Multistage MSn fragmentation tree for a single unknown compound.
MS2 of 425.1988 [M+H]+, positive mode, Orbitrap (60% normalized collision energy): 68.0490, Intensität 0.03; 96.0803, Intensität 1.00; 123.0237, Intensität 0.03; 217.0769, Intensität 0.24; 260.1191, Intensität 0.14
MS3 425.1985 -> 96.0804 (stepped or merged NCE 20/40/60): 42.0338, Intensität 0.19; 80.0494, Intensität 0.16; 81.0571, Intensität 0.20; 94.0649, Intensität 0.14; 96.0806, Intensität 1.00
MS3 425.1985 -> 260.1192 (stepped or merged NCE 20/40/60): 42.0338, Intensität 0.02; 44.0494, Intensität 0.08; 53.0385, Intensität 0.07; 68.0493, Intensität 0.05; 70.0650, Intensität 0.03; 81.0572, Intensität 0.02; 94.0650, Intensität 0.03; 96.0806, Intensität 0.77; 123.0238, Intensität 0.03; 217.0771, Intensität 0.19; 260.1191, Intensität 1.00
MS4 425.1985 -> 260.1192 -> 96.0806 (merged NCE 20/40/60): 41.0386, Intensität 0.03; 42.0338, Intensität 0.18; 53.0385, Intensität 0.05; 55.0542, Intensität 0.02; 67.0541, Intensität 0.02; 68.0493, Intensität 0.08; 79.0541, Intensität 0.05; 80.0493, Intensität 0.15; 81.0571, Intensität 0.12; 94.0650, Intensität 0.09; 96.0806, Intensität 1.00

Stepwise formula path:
C23H26FN4O3+ -(C17H16FN3O3)-> C6H10N+
C23H26FN4O3+ -(C9H11NO2)-> C14H15FN3O+ -(C8H5FN2O)-> C6H10N+
FORMULA: C23H25FN4O3
SMILES: c1cc(-c2nnc(C3CCN(CC(=O)Nc4ccccc4OCC)CC3)o2)ccc1F
